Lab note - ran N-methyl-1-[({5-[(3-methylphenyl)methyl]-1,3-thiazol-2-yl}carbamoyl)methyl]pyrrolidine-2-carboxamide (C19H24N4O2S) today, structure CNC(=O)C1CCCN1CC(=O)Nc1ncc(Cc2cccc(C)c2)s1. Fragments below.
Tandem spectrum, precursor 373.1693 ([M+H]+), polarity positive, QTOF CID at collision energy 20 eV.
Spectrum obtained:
**dominant (> 30 %)** 141.103	314.133	373.170
**intermediate (5–30 %)** 205.080
**minor (≤ 5 %)** 129.103	245.075	342.128
Collision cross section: 194.9
